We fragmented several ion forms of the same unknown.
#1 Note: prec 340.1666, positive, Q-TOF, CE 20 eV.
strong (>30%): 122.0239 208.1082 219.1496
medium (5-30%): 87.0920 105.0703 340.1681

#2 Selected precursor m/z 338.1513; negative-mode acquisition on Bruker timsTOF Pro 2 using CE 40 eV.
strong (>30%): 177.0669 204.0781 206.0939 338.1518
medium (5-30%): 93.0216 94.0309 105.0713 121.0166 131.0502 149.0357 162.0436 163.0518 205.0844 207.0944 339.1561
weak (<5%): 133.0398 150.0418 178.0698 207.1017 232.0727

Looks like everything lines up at 339.1593 from 340.1666 as [M+H]+; 339.1586 from 338.1513 as [M-H]- neutral.
{"formula": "C19H21N3O3", "fragments": "from the [M+H]+ precursor, 219.1496 C13H19N2O+; 208.1082 C10H14N3O2+; 122.0239 C6H4NO2+; 105.0703 C8H9+; 87.0920 C4H11N2+", "smiles": "Cc1cccc(CC(=O)N2CCN(C(=O)c3ccc(=O)[nH]c3)CC2)c1"}
